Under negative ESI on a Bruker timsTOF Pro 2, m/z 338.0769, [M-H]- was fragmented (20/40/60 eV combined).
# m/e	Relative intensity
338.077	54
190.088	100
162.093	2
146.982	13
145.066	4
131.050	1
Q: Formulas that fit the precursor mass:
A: C17H16ClF2NO2 (+1.2 ppm), C7H14ClF4N7O2 (+2.4 ppm), C15H15F2N3O2S (-3.3 ppm); 88 CHNOPSFCl formulas within 10 ppm
Q: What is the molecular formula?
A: C17H16ClF2NO2
Q: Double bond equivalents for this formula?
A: 9
Q: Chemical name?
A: 2-chloro-4,5-difluoro-N-(2-hydroxy-4-phenylbutyl)benzamide
Q: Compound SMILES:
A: c1ccc(CCC(O)CNC(=O)c2cc(F)c(F)cc2Cl)cc1
